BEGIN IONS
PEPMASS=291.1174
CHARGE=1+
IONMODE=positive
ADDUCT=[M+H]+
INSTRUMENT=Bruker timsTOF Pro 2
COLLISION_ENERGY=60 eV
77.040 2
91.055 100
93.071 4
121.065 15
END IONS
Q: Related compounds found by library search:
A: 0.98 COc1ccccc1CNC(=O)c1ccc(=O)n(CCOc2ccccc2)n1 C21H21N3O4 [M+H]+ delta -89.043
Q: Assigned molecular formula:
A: C15H18N2O2S
Q: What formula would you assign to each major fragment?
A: 121.065 C8H9O+; 93.071 C7H9+; 91.055 C7H7+
Q: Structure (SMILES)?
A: C1CCC(Sc2nnc(Cc3ccccc3OC)o2)C1
